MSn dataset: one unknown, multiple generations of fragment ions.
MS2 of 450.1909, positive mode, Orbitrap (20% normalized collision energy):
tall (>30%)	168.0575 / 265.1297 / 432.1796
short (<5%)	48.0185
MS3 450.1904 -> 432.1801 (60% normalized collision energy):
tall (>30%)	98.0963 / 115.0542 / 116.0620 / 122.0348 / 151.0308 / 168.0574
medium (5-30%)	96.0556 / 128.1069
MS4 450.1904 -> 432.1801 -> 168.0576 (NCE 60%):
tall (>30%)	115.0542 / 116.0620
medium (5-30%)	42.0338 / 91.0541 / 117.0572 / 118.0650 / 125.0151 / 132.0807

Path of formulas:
C21H29ClN5O4+ -(H2O)-> C21H27ClN5O3+ -(C12H16N4O3)-> C9H11ClN+
How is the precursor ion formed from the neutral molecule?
[M+H]+
Top-ranked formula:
C21H28ClN5O4
Structural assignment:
c1cc(Cl)cc(C(C)(O)CNC(=O)Nc2cnn(CC(=O)N3CC(C)OC(C)C3)c2)c1
